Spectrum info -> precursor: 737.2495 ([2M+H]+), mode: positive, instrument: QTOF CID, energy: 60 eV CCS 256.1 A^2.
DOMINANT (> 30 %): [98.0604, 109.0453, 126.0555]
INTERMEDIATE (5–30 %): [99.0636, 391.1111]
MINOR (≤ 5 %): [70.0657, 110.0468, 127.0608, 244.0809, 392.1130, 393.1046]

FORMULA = C17H21FN2O4S
NAME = N-(1,1-dioxo-1lambda6-thiolan-3-yl)-N-[(2-fluorophenyl)methyl]-2-(2-oxopyrrolidin-1-yl)acetamide
SMILES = O=C1CCCN1CC(=O)N(Cc1ccccc1F)C1CCS(=O)(=O)C1
